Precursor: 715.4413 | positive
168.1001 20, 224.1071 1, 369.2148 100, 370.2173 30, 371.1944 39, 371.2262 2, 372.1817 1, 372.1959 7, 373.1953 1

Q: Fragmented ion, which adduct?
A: [2M+Na]+
Q: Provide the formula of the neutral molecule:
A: C20H30N2O3
Q: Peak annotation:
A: 369.2148 C20H30N2NaO3+, 168.1001 C7H15NNaO2+
Q: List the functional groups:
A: alcohol, urea, benzene ring
Q: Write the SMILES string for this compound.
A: CN(CC1(O)CCOCC1)C(=O)NCC1(C)CCCc2ccccc21
Q: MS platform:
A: Bruker timsTOF Pro 2
Q: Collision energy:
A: stepped 20/40/60 eV
Q: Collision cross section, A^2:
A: 262.9
